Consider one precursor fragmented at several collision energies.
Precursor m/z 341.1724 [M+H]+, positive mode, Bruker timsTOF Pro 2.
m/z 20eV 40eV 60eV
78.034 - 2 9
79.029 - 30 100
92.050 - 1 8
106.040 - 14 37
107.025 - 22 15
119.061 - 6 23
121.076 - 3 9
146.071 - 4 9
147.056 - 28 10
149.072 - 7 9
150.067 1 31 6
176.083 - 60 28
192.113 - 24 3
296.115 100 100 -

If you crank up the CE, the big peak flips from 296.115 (C15H14N5O2+) to 79.029 (C4H3N2+).
Fragments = 296.115 C15H14N5O2+, 192.113 C10H14N3O+, 176.083 C9H10N3O+, 150.067 C7H8N3O+, 147.056 C8H7N2O+, 119.061 C7H7N2+, 107.025 C5H3N2O+, 106.040 C5H4N3+
Formula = C17H20N6O2
Name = N-ethyl-6-[4-(pyrazine-2-carbonyl)piperazin-1-yl]pyridine-3-carboxamide
Smiles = CCNC(=O)c1ccc(N2CCN(C(=O)c3cnccn3)CC2)nc1
